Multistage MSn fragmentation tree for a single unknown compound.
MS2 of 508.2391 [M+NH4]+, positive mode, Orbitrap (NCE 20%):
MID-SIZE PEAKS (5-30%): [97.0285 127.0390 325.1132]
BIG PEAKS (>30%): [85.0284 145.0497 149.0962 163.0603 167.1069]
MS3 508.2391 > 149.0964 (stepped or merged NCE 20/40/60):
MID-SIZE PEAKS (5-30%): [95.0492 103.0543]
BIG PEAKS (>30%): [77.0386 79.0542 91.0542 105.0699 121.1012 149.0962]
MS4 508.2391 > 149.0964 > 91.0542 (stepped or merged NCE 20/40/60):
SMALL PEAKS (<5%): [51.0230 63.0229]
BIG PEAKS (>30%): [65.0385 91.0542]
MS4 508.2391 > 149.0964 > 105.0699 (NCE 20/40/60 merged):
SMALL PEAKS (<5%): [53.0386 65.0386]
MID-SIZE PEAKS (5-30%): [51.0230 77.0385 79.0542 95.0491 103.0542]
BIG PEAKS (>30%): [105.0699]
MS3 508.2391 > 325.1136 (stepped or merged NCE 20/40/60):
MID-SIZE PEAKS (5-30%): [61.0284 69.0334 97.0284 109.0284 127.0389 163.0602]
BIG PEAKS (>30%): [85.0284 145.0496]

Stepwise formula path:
C22H38NO12+ -(C12H25NO11)-> C10H13O+ -(C3H6O)-> C7H7+
C22H38NO12+ -(C12H25NO11)-> C10H13O+ -(C2H4O)-> C8H9+
C22H38NO12+ -(C10H17NO2)-> C12H21O10+
Empirical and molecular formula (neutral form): C22H34O12. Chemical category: Carbohydrates and carbohydrate conjugates. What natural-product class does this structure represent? Terpenoids; Monoterpenoids; Secoiridoid monoterpenoids. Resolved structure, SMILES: CC1=C(C(=O)OC2OC(COC3OC(CO)C(O)C(O)C3O)C(O)C(O)C2O)C(C)(C)CC=C1. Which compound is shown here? jasminoside R.
